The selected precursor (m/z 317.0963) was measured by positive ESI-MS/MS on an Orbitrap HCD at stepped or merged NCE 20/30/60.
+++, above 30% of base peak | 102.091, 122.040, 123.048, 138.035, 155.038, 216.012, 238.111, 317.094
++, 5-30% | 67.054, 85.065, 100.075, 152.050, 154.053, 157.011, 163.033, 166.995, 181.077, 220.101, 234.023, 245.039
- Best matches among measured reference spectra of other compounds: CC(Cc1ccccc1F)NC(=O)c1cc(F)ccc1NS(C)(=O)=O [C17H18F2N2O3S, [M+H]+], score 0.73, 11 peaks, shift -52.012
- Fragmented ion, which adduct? [M+H]+
- What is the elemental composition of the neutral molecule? C13H17FN2O4S
- Best-matching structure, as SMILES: c1(C(=O)NC2CCOCC2)cc(F)ccc1NS(C)(=O)=O
